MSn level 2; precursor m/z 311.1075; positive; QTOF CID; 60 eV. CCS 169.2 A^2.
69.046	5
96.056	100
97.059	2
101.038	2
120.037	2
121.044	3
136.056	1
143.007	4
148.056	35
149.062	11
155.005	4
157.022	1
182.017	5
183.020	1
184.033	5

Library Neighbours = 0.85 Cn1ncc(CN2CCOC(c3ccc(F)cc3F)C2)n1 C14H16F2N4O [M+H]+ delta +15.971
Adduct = [M+H]+
Neutral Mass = 310.0997
Candidate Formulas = C14H16ClFN4O (+1.8 ppm), C11H22N2O4S2 (-6.0 ppm), C7H13ClF2N10 (+6.8 ppm), C11H19F5O2S (-7.6 ppm), C8H19N6O3PS (+8.2 ppm); 54 CHNOPSFCl formulas within 10 ppm
Formula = C14H16ClFN4O
Fragments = 184.033 C9H8ClFN+; 182.017 C9H6ClFN+; 148.056 C9H7FN+; 143.007 C7H5ClF+; 96.056 C4H6N3+
Groups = tertiary amine, benzene ring, morpholine, aryl fluoride, aryl chloride
Name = 2-(2-chloro-4-fluorophenyl)-4-[(2-methyl-2H-1,2,3-triazol-4-yl)methyl]morpholine
Smiles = Cn1ncc(CN2CCOC(c3ccc(F)cc3Cl)C2)n1
